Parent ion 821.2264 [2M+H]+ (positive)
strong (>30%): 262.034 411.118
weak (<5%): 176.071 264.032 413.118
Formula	C22H19FN2O3S
Groups	amide; benzene ring; thiophene; aryl fluoride
Smiles	Cc1cc(NC(=O)c2cccc(F)c2)sc1C(=O)N1CCOc2ccccc2C1
Instrument	Bruker timsTOF Pro 2
Collision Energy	40 eV
Ccs	271.9
